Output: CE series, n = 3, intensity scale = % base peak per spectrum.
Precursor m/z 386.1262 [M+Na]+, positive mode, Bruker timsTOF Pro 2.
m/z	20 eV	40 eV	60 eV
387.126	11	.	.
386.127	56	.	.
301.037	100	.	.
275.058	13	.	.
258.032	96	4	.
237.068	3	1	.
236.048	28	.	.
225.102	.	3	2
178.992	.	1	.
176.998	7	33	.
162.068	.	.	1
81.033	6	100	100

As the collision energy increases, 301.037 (C11H10N4NaO3S+) gives way to 81.033 (C5H5O+) as the dominant ion.
Identify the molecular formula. C16H21N5O3S
Deduced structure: CC(Sc1nncn1Cc1ccco1)C(=O)NC(=O)NC1CCCC1
